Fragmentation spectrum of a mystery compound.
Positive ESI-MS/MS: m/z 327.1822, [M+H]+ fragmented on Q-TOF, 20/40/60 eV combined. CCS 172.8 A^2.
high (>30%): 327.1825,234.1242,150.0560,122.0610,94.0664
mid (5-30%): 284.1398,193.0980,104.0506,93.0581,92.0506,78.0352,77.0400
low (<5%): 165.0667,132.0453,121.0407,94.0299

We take [M+H]+, so the intact neutral weighs 327.1822 - 1.0073 = 326.1749 Da.
Accurate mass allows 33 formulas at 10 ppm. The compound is C18H22N4O2 (+2.0 ppm, 10 rings plus double bonds).
Annotated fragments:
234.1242 C12H16N3O2+, loss of C6H7N
150.0560 C8H8NO2+, loss of C10H15N3
122.0610 C7H8NO+, loss of C11H15N3O
104.0506 C7H6N+, loss of C11H17N3O2
94.0664 C6H8N+, loss of C12H15N3O2
Fragment-to-structure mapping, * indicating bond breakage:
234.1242 *N1CCN(C(=O)c2ncccc2OCC)CC1
150.0560 *C(=O)c1ncccc1OCC
122.0610 *c1ncccc1OCC
94.0664 *Cc1cccnc1
Solution: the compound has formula C18H22N4O2 and SMILES n1cccc(OCC)c1C(=O)N1CCN(Cc2cccnc2)CC1.
